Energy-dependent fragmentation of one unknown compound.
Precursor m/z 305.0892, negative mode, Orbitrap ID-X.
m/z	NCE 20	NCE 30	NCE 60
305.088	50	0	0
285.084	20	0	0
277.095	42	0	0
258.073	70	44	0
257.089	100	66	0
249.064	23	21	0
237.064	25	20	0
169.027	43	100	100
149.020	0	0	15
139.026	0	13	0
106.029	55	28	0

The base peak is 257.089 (C15H11F2N2-) when the collision energy is low and 169.027 (C9H4F3-) when it is high.
State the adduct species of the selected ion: [M-H]-. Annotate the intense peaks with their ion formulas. 285.084 C16H11F2N2O-, 277.095 C15H12F3N2-, 258.073 C15H10F2NO-, 257.089 C15H11F2N2-, 249.064 C13H8F3N2-, 169.027 C9H4F3-, 149.020 C9H3F2-, 106.029 C6H4NO-. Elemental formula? C16H13F3N2O. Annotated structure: N#CC1(CC(=O)NCC#Cc2ccc(C(F)(F)F)cc2)CC1.
